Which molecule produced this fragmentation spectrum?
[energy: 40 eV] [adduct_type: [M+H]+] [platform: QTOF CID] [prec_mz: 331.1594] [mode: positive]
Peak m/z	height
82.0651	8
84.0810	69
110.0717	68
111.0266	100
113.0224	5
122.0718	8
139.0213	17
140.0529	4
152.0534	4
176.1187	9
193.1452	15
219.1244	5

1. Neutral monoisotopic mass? 330.1514
2. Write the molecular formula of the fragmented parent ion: C17H23N4OS+
3. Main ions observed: 193.1452 C10H17N4+, 139.0213 C7H7OS+, 111.0266 C6H7S+, 110.0717 C5H8N3+, 84.0810 C5H10N+
4. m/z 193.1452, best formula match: C10H17N4+
5. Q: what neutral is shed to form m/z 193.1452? C7H6OS
6. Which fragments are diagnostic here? 84.0810 = tetrahydropyridinium (piperidine type)
7. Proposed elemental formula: C17H22N4OS
8. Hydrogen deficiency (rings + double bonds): 9
9. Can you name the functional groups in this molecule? amide; aniline nitrogen; piperidine; thiophene
10. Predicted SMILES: Cc1ccc(NC2CCN(C(=O)Cc3ccc(C)s3)CC2)nn1
